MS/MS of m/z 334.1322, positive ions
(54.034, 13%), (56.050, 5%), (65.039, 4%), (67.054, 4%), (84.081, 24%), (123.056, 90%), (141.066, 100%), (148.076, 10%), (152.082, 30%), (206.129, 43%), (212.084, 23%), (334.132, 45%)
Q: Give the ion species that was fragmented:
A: [M+H]+
Q: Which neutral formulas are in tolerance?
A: C9H22Cl2FN7O (+0.7 ppm), C17H20ClN3O2 (+1.6 ppm), C12H25F2NO3S2 (+1.6 ppm), C14H21ClFN3O3 (-1.9 ppm), C9H18F3N5O5 (-3.2 ppm); 26 CHNOPSFCl formulas within 5 ppm
Q: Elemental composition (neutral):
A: C17H20ClN3O2
Q: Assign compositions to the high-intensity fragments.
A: 212.084 C11H15ClNO+; 206.129 C11H16N3O+; 152.082 C7H10N3O+; 148.076 C9H10NO+; 123.056 C6H7N2O+; 84.081 C5H10N+; 56.050 C3H6N+; 54.034 C3H4N+
Q: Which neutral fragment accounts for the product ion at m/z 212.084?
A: C6H6N2O
Q: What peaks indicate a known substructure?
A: 84.081 = tetrahydropyridinium (piperidine type)
Q: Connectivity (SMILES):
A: C1CN(C(=O)c2n[nH]c(C)c2C)CCC1Oc1ccccc1Cl
Q: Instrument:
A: Orbitrap ID-X
Q: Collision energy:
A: merged NCE 20/30/60
